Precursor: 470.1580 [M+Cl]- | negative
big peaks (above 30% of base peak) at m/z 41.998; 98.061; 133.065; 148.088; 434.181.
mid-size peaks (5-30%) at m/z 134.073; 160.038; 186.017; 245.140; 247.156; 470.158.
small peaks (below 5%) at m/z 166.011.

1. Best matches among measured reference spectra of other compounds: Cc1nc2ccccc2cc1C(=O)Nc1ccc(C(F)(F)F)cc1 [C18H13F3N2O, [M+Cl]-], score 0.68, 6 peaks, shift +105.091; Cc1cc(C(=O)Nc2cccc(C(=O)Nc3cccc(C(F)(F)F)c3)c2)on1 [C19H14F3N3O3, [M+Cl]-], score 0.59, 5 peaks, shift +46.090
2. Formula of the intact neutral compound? C21H24F3N5O2
3. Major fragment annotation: 434.181 C21H23F3N5O2-; 148.088 C8H10N3-; 41.998 CNO-
4. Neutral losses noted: ClH (hydrogen chloride) to 434.181
5. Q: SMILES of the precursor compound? Cn1c(CNC(=O)C2CCC2)nc2c1CN(C(=O)Nc1ccc(C(F)(F)F)cc1)CC2
6. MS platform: Orbitrap ID-X, MSn scans merged into one pseudo-MS2
7. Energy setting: stepped or merged NCE 15/20/40/60
